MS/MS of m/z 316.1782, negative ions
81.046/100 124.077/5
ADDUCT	[M-H]-
NEUTRAL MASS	317.1852
FORMULA	C16H23N5O2
SMILES	O1CCC(n2nc(C)cc2C(=O)Nc2cc(CC)nn2C)CC1
INSTRUMENT	Bruker timsTOF Pro 2
COLLISION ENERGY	60 eV
CCS	185.8
